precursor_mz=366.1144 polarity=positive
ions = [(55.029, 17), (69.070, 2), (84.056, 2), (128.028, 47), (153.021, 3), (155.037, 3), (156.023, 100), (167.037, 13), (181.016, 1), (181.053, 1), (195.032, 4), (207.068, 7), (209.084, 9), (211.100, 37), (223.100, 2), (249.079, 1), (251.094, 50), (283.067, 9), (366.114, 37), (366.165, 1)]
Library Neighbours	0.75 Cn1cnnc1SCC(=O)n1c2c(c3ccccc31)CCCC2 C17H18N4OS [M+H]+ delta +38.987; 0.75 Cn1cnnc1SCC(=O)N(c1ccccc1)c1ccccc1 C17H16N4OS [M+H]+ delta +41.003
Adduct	[M+H]+
Neutral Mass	365.1077
Candidate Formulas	C16H20ClN5OS (-1.6 ppm), C21H16FNO4 (+2.2 ppm), C13H26ClF2NO2S2 (+2.7 ppm); 54 CHNOPSFCl formulas within 5 ppm
Formula	C16H20ClN5OS
Precursor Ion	C16H21ClN5OS+
Groups	amide, aniline nitrogen, thioether, benzene ring, piperidine, aryl chloride
Smiles	Cn1cnnc1NC(=O)CSc1cccc(Cl)c1N1CCCCC1
Instrument	Orbitrap ID-X
Collision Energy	stepped or merged NCE 20/30/60
